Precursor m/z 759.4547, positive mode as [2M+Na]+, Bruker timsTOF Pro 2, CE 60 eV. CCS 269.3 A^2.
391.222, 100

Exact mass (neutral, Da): 368.2325
So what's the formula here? C20H28N6O
What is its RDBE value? 10
